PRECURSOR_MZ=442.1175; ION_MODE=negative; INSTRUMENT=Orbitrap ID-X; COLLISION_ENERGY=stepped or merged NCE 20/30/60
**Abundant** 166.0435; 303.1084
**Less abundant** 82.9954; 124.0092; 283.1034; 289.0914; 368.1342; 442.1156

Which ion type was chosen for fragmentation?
[M-H]-
Which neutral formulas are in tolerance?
C21H22FN5OS2 (-0.5 ppm), C24H21N5S2 (+2.1 ppm), C17H25ClF3N3O3S (-2.1 ppm), C13H28Cl2FN3O8 (+2.3 ppm), C15H19ClF5N7O (-2.7 ppm); 125 CHNOPSFCl formulas within 5 ppm
Which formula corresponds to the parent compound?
C21H22FN5OS2
Assign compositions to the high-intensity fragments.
303.1084 C15H16FN4S-, 289.0914 C14H14FN4S-, 82.9954 C4H3S-
What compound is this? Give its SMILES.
O=C(CSc1cc(N2CCN(c3ccccc3F)CC2)ncn1)NCc1cccs1
